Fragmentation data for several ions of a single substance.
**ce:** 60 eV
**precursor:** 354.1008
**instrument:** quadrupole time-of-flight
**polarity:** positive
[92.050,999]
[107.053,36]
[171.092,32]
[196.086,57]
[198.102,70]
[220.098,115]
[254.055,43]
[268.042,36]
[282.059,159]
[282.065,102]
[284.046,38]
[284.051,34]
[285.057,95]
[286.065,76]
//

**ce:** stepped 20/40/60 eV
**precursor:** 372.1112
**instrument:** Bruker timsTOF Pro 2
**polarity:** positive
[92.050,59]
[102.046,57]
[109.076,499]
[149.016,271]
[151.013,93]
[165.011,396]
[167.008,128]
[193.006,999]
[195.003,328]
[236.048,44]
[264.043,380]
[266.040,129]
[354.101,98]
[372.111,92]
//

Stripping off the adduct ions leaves 371.1041 from 354.1008 as [M+H-H2O]+, 371.1039 from 372.1112 as [M+H]+.
1. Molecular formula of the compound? C19H18ClN3O3
2. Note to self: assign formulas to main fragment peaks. from the [M+H-H2O]+ precursor, 198.102 C12H12N3+, 196.086 C12H10N3+, 92.050 C6H6N+
3. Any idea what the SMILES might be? Cc1ccnc(NC(=O)CN(C)C(=O)C2=Cc3cc(Cl)ccc3OC2)c1
4. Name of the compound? 2-[1-(6-chloro-2H-chromen-3-yl)-N-methylformamido]-N-(4-methylpyridin-2-yl)acetamide
